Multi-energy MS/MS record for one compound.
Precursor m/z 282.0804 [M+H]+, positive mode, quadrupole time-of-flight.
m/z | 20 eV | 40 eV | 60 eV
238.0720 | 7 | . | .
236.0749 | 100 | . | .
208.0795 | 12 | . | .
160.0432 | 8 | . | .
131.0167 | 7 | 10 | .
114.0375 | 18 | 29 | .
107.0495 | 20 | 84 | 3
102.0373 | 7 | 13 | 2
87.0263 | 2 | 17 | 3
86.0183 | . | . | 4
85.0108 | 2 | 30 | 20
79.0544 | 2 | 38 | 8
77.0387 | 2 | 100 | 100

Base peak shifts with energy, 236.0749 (C12H14NO2S+) first, then 77.0387 (C6H5+) at the top of the ramp.
formula: C13H15NO4S
smiles: O=C(COc1ccccc1)NC1(C(=O)O)CCSC1
